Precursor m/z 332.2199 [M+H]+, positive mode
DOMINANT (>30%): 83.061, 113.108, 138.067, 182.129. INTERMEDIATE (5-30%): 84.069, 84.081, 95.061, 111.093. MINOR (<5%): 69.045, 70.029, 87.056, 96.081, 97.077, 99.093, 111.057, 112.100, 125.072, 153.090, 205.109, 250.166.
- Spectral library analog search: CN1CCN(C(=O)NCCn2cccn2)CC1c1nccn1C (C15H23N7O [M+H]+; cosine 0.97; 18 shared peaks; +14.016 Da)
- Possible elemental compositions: C16H25N7O (+1.7 ppm), C15H29F4NO2 (-2.5 ppm), C16H33N3S2 (+3.1 ppm), C11H25F4N7 (+5.6 ppm), C13H29N7OS (-8.5 ppm); 17 CHNOPSFCl formulas within 10 ppm
- Formula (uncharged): C16H25N7O
- Which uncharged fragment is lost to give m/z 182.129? C7H10N4
- Which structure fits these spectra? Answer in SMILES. CCN1CCN(C(=O)NCCn2cccn2)CC1c1nccn1C
- Instrument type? Bruker timsTOF Pro 2
- Collision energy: 40 eV
- Collision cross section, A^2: 173.7
